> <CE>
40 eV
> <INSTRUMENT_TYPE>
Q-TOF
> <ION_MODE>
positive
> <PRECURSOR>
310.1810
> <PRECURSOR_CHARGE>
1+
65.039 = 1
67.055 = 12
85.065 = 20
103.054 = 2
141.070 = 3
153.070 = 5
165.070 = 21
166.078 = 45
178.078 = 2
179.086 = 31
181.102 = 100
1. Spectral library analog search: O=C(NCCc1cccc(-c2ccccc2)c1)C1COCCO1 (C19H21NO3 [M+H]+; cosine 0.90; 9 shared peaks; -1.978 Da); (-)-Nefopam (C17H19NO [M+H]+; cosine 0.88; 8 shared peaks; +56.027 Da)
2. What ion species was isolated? [M+H]+
3. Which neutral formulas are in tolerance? C17H24FNO3 (-1.0 ppm), C20H23NO2 (+2.7 ppm), C15H24ClN5 (+5.5 ppm), C17H27NO2S (-8.2 ppm); 20 CHNOPSFCl formulas within 10 ppm
4. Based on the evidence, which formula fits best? C20H23NO2
5. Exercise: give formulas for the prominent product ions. 181.102 C14H13+; 179.086 C14H11+; 166.078 C13H10+; 165.070 C13H9+; 85.065 C5H9O+
6. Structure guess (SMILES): O=C(NCCc1cccc(-c2ccccc2)c1)C1CCOCC1
